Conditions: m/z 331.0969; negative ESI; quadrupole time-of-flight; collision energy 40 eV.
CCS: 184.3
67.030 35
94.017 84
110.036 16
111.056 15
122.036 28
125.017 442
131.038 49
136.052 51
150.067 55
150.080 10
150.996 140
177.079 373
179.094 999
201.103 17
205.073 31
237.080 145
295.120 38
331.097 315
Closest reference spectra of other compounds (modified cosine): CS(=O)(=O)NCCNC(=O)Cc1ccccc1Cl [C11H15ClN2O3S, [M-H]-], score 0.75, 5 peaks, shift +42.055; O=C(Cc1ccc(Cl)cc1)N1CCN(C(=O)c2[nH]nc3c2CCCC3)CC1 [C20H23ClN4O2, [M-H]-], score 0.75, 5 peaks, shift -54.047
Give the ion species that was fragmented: [M-H]-
What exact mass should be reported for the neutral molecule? 332.1040
Formula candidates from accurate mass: C16H17ClN4O2 (+0.5 ppm), C12H26FO3PS2 (-1.0 ppm), C13H26ClFO2S2 (-1.5 ppm), C13H18ClFN4O3 (-2.9 ppm); 81 CHNOPSFCl formulas within 10 ppm
Q: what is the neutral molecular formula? C16H17ClN4O2
Please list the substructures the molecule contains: amide; benzene ring; piperazine; pyrazole; aryl chloride
Inferred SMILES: O=C(Cc1ccccc1Cl)N1CCN(C(=O)c2cn[nH]c2)CC1
